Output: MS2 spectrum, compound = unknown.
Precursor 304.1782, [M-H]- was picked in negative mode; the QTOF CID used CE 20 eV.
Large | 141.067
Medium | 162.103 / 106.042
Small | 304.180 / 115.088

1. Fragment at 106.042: C5H4N3-
2. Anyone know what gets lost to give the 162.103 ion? C6H10N2O2
3. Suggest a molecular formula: C15H23N5O2
4. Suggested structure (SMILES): CCNC(=O)C(C)NC(=O)Nc1cc(C#N)cn1C(C)(C)C
5. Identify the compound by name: 2-{[(1-tert-butyl-4-cyano-1H-pyrrol-2-yl)carbamoyl]amino}-N-ethylpropanamide
